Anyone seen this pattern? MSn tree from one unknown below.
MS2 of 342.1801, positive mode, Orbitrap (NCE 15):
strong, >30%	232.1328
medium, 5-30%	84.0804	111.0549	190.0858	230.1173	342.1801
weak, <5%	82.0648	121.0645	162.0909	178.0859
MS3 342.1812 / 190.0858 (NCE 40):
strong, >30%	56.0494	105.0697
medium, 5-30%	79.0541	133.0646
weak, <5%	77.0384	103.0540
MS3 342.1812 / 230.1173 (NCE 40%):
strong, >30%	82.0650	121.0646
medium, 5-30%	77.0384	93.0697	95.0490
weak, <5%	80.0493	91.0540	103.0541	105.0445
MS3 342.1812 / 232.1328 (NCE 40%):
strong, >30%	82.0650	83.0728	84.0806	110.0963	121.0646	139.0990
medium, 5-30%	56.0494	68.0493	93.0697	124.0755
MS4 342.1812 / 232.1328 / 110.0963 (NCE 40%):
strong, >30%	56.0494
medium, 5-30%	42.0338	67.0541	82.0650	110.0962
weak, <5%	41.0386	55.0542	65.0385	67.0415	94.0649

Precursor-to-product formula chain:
C19H24N3O3+, minus C8H12N2O gives C11H12NO2+
C19H24N3O3+, minus C5H8N2O gives C14H16NO2+
C19H24N3O3+, minus C5H6N2O gives C14H18NO2+, minus C7H6O2 gives C7H12N+
Selected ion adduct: [M+H]+
Determine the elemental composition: C19H23N3O3
Identify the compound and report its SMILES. Cc1cnc(OC2CCN(C(=O)C(C)Oc3ccccc3)CC2)nc1
